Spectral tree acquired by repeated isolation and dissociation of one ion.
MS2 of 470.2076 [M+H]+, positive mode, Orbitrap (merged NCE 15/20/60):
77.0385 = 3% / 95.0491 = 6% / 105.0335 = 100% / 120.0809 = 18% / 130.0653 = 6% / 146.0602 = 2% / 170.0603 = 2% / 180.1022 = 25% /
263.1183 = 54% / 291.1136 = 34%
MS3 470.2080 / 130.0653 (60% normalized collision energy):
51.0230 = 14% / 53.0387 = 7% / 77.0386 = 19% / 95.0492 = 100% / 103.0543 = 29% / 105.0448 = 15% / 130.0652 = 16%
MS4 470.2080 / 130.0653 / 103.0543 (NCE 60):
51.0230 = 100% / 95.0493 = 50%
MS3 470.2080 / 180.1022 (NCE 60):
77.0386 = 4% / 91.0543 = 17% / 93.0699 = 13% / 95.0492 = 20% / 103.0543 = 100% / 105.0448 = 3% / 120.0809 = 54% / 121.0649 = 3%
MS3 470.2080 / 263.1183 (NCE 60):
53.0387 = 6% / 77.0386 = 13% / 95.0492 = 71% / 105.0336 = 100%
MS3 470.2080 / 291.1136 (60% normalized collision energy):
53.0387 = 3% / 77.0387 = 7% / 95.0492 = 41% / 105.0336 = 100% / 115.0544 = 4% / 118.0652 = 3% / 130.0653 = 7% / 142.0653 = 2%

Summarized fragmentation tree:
C28H28N3O4+, minus C19H20N2O4 gives C9H8N+, minus CHN gives C8H7+
C28H28N3O4+, minus C18H14N2O2 gives C10H14NO2+
C28H28N3O4+, minus C11H13NO3 gives C17H15N2O+
C28H28N3O4+, minus C10H13NO2 gives C18H15N2O2+
Question: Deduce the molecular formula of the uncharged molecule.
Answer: C28H27N3O4
Question: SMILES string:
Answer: COC(=O)C(Cc1ccccc1)NC(=O)C(Cc1c[nH]c2ccccc12)NC(=O)c1ccccc1
